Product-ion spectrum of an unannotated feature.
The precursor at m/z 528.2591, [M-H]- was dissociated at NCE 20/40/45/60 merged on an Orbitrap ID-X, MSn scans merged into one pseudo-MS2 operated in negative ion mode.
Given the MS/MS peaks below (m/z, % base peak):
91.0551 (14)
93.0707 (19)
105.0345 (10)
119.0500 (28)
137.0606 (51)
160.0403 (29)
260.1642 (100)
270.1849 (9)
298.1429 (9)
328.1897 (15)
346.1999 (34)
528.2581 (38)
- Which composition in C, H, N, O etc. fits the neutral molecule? C29H39NO8
- Deduced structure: CC=CC=CC=CC(=O)OC1C(OC)C2=C(C(=O)N(C(CCC(=O)O)C(=O)O)C2)C2(C)CCCC(C)(C)C12
